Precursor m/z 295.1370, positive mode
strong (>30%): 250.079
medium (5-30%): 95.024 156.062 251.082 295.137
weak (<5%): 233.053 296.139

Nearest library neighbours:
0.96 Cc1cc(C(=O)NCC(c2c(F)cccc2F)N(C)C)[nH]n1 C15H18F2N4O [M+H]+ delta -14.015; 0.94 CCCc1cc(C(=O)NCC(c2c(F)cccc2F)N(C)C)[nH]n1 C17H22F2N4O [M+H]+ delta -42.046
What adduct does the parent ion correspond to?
[M+H]+
Possible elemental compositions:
C16H20ClFN2 (-0.6 ppm), C14H16F2N4O (+1.7 ppm), C11H17F3N4O2 (-2.2 ppm); 25 CHNOPSFCl formulas within 10 ppm
Provide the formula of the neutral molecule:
C14H16F2N4O
What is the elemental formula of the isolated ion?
C14H17F2N4O+
Note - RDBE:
8
In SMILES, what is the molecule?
c1cc(F)c(C(CNC(=O)c2cc[nH]n2)N(C)C)c(F)c1
Instrument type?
Bruker timsTOF Pro 2
Which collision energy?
20 eV
CCS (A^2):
162.6
